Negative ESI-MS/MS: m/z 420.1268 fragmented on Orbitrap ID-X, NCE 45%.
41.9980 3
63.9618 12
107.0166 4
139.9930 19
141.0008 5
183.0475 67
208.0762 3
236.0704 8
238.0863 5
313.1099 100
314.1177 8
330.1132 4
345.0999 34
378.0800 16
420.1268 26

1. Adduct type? [M-H]-
2. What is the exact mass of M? 421.1348
3. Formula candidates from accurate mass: C24H23NO4S (-1.7 ppm), C13H28FN3O7S2 (-2.8 ppm), C16H21F6NO5 (+4.0 ppm), C19H18F3N5O3 (-5.0 ppm); 89 CHNOPSFCl formulas within 5 ppm
4. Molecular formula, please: C24H23NO4S
5. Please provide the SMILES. Cc1ccc(NC(=O)c2ccc(S(=O)(=O)C(C)C)cc2)c(C(=O)c2ccccc2)c1
